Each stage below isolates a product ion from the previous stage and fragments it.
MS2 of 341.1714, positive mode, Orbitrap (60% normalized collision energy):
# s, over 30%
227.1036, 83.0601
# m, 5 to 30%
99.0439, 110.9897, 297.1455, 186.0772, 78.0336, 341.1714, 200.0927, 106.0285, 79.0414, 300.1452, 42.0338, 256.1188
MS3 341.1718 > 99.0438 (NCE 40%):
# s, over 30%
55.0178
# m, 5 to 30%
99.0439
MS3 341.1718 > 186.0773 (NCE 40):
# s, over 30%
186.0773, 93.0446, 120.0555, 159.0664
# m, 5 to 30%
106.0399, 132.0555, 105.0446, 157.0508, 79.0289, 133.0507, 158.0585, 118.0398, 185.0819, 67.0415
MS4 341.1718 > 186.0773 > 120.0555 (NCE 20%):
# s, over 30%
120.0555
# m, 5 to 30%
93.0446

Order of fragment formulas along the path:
C17H21N6O2+ -(C12H14N6)-> C5H7O2+
C17H21N6O2+ -(C8H13NO2)-> C9H8N5+ -(C3H2N2)-> C6H6N3+
Adduct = [M+H]+
Formula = C17H20N6O2
Class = Organoheterocyclic compounds > Azaspirodecane derivatives
Smiles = Cc1nccn1-c1cc(N2CCC3(CC2)OCCO3)nc2ccnn12
